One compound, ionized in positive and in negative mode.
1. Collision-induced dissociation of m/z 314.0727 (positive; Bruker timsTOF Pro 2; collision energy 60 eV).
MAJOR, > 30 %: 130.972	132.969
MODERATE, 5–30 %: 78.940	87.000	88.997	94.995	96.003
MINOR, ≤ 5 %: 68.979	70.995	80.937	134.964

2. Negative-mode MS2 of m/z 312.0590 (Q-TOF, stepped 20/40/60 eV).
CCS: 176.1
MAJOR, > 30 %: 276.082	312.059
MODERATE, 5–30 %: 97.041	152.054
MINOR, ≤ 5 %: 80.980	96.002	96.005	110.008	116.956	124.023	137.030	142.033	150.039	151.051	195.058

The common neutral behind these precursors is 313.0654 from 314.0727 as [M+H]+; 313.0663 from 312.0590 as [M-H]-.
Formula:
C13H16ClN3O2S
Exercise: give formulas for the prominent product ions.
from the [M+H]+ precursor, 130.972 C5H4ClS+, 96.003 C5H4S+, 94.995 C5H3S+
Translate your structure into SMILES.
Cc1cc(NC(=O)C(C)N(C)Cc2ccc(Cl)s2)on1
Name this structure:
2-{[(5-chlorothiophen-2-yl)methyl](methyl)amino}-N-(3-methyl-1,2-oxazol-5-yl)propanamide
